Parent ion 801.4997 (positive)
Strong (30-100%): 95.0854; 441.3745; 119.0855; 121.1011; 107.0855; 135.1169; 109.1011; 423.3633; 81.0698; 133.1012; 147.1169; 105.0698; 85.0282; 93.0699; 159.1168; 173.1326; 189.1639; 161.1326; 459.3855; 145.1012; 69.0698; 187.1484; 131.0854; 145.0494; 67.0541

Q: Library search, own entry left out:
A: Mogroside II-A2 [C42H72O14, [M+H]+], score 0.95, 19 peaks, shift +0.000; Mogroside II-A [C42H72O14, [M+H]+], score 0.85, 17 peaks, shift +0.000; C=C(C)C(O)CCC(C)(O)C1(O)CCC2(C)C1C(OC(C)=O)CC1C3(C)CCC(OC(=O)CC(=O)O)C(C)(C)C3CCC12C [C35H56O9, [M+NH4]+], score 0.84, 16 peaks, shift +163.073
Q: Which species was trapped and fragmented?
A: [M+H]+
Q: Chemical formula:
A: C42H72O14
Q: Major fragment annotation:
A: 441.3745 C30H49O2+, 423.3633 C30H47O+, 135.1169 C10H15+, 121.1011 C9H13+, 119.0855 C9H11+, 109.1011 C8H13+, 107.0855 C8H11+, 95.0854 C7H11+
Q: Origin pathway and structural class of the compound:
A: Terpenoids / Triterpenoids / Cucurbitane triterpenoids
Q: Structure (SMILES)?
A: CC(CCC(OC1OC(CO)C(O)C(O)C1O)C(C)(C)O)C1CCC2(C)C3CC=C4C(CCC(OC5OC(CO)C(O)C(O)C5O)C4(C)C)C3(C)C(O)CC12C
Q: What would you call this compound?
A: Mogroside IIe
Q: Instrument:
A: Orbitrap ID-X, MSn scans merged into one pseudo-MS2
Q: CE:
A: NCE 15/20/40/60 merged
